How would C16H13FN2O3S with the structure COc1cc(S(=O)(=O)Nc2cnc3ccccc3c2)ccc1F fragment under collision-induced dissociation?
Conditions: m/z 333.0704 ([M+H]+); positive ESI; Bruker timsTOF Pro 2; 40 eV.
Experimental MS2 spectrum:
STRONG (30-100%): [117.058 / 144.069 [C9H8N2+]]
CCS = 176.4
